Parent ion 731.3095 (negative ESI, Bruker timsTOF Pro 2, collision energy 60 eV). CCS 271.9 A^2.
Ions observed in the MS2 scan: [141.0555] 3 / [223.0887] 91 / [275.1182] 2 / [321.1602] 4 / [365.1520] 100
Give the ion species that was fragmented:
[2M-H]-
Top-ranked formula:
C18H23FN2O5
Fragment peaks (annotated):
365.1520 C18H22FN2O5-, 223.0887 C11H12FN2O2-, 141.0555 C7H9O3-
Molecular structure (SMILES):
O=C(O)CC1(NC(=O)c2ccc(N3CCOCC3)c(F)c2)CCOCC1
